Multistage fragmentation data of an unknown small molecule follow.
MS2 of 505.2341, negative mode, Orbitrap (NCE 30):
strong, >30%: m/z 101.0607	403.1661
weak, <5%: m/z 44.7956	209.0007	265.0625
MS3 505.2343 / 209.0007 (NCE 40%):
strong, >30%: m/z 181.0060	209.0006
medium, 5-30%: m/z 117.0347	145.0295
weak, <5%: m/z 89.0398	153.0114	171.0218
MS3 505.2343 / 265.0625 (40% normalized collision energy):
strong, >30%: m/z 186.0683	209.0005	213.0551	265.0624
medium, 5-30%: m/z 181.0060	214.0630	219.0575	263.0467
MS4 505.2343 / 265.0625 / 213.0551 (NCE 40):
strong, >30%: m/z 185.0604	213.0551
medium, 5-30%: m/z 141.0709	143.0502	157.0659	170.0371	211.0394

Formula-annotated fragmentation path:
C28H38ClO6-, minus C14H24O3 gives C14H14ClO3-, minus CH5Cl gives C13H9O3-
Adduct: [M-H]-
Formula: C28H39ClO6
Class: Organic oxygen compounds > Organooxygen compounds > Carbonyl compounds
Name: Cylindrol A4
Smiles: CC(=CCc1c(O)c(Cl)c(C)c(C=O)c1O)C(CC1(C)C(C)CCC(=O)C1C)OC(=O)CC(C)C
